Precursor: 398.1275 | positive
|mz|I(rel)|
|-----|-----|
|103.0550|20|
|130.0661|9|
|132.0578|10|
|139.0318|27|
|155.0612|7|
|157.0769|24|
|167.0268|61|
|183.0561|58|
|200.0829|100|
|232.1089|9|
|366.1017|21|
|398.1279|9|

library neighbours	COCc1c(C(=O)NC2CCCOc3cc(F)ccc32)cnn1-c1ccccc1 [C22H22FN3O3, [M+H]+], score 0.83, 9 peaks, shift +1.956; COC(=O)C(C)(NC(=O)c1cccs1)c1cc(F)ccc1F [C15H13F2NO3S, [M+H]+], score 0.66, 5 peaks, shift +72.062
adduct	[M+H]+
formula	C21H20ClN3O3
fragments	366.1017 C20H17ClN3O2+; 183.0561 C11H7N2O+; 167.0268 C9H8ClO+; 157.0769 C10H9N2+; 139.0318 C8H8Cl+
smiles	O(C)Cc1c(C(=O)NC2CCOc3c(Cl)cccc32)cnn1-c1ccccc1
name	N-(8-chloro-3,4-dihydro-2H-1-benzopyran-4-yl)-5-(methoxymethyl)-1-phenyl-1H-pyrazole-4-carboxamide
instrument	Bruker timsTOF Pro 2
collision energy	stepped 20/40/60 eV
ccs	200.4
